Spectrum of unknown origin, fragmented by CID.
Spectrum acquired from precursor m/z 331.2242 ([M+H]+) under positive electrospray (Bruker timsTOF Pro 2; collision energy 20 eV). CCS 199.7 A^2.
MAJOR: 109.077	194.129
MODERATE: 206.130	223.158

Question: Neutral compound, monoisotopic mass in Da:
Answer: 330.2168
Question: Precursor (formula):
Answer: C17H27N6O+
Question: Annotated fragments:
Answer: 206.130 C11H16N3O+, 194.129 C10H16N3O+, 109.077 C6H9N2+
Question: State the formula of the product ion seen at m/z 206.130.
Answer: C11H16N3O+
Question: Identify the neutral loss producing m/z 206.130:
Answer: C6H11N3
Question: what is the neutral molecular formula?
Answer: C17H26N6O
Question: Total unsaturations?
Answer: 8
Question: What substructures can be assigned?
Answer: lactam; secondary amine; pyrazole
Question: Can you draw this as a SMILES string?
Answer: Cc1n[nH]c(C)c1CNCC1CCC(=O)N(C)C1c1cnn(C)c1
